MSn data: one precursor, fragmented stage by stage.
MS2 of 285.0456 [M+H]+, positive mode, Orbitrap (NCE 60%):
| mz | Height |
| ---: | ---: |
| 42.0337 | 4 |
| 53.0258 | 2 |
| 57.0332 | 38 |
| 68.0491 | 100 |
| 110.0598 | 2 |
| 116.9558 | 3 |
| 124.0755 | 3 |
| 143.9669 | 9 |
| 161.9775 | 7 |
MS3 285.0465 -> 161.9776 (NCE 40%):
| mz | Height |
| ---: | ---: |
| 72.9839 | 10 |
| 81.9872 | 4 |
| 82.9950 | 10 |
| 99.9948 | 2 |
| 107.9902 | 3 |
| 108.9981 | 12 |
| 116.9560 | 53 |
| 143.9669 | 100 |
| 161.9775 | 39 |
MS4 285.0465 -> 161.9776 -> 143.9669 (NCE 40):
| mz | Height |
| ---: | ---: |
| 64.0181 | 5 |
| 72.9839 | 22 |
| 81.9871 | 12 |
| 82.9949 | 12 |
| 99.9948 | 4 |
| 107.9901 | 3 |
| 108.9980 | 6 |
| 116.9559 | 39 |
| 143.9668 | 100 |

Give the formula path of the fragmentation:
C12H14ClN2O2S+ -(C7H9NO)-> C5H5ClNOS+ -(H2O)-> C5H3ClNS+
formula: C12H13ClN2O2S
smiles: CCc1onc(C)c1C[S+]([O-])c1ncccc1Cl
